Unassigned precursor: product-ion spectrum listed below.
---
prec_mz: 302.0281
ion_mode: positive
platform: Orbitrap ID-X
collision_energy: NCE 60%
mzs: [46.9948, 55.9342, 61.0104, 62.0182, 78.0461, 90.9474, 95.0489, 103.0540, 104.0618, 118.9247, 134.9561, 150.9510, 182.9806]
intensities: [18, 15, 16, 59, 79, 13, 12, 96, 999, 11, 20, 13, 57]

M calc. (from [M+H]+): 302.0281 - 1.0073 = 301.0208 Da
The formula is C14H12BrN3 (-2.1 ppm, RDBE 10).
Interpreting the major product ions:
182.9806 C8H8Br+, loss of C6H5N3
104.0618 C8H8+, loss of C6H5BrN3
103.0540 C8H7+, loss of C6H6BrN3
78.0461 C6H6+, loss of C8H7BrN3
Candidate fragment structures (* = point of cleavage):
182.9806 *CCc1ccc(Br)cc1
104.0618 *CCc1ccc(*)cc1
103.0540 *CCc1ccc(*)cc1
78.0461 *c1ccc(*)cc1
Answer: 2-{[2-(4-bromophenyl)ethyl]amino}pyridine-3-carbonitrile; C14H12BrN3; N#Cc1cccnc1NCCc1ccc(Br)cc1
